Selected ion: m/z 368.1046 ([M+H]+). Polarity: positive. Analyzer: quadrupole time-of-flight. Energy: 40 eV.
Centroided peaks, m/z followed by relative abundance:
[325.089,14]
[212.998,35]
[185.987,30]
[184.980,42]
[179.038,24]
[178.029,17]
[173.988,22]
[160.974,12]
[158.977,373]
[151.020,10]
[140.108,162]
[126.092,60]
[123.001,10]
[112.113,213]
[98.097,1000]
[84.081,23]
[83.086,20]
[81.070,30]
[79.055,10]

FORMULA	C16H19Cl2N5O
SMILES	CC1CCCCN1C(=O)Cn1nnc(Cc2ccc(Cl)c(Cl)c2)n1
NAME	2-{5-[(3,4-dichlorophenyl)methyl]-2H-1,2,3,4-tetrazol-2-yl}-1-(2-methylpiperidin-1-yl)ethan-1-one
